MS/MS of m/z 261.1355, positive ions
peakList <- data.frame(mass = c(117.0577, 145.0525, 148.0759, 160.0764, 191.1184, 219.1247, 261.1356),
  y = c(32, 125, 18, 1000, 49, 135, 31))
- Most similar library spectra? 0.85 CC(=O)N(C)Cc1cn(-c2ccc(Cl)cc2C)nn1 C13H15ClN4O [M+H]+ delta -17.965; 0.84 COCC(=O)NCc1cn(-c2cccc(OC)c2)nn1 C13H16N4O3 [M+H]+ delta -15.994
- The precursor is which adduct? [M+H]+
- Possible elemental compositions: C13H16N4O2 (+3.5 ppm), C10H20ClF3N2 (+5.8 ppm), C8H17ClN8 (+6.7 ppm); 12 CHNOPSFCl formulas within 10 ppm
- What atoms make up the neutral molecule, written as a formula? C13H16N4O2
- Please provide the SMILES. c1(CN(C)C(C)=O)cn(-c2ccc(OC)cc2)nn1
- Which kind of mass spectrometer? Bruker timsTOF Pro 2
- Energy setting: 20 eV
